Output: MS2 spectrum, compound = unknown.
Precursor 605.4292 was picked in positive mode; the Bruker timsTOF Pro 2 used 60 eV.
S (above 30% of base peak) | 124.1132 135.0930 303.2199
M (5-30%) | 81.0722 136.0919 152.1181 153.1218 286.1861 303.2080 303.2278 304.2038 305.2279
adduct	[2M+H]+
formula	C17H26N4O
smiles	Cn1nc(CNC(=O)C23CCCCC2NCC3)cc1C1CC1
name	rac-(3aR,7aS)-N-[(5-cyclopropyl-1-methyl-1H-pyrazol-3-yl)methyl]-octahydro-1H-indole-3a-carboxamide
